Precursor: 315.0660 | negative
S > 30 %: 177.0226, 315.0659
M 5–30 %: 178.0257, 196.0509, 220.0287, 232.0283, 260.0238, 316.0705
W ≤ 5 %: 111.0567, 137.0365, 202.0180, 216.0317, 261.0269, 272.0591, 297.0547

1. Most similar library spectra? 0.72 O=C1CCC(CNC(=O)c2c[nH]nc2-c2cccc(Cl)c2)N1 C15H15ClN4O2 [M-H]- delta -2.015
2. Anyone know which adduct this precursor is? [M-H]-
3. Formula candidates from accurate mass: C10H10F2N6O4 (+0.4 ppm), C15H13ClN4O2 (+1.8 ppm), C9H14F2N2O8 (+4.6 ppm), C10H19ClFN2O4P (-7.0 ppm), C8H9F5N6O2 (+8.1 ppm); 76 CHNOPSFCl formulas within 10 ppm
4. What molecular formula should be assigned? C15H13ClN4O2
5. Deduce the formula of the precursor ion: C15H12ClN4O2-
6. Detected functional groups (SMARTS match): amide, benzene ring, pyrazole, aryl chloride, alkyne
7. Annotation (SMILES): C#CCNC(=O)CNC(=O)c1c[nH]nc1-c1cccc(Cl)c1
8. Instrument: Bruker timsTOF Pro 2
9. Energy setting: 20 eV
10. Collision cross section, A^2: 174.8
